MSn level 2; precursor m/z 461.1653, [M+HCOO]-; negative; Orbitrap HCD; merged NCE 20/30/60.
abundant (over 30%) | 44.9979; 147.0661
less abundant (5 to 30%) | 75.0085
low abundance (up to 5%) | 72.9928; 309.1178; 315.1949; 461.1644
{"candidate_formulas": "C23H26ClFN2O2 (+1.0 ppm), C19H28O10 (-2.8 ppm), C12H28N6O8S (-4.4 ppm); 76 CHNOPSFCl formulas within 5 ppm", "formula": "C19H28O10", "rdbe": "6", "smiles": "C1(O)C(Oc2ccc(COC(=O)C(O)C(C)(O)CC)cc2)OC(CO)C(O)C1O"}
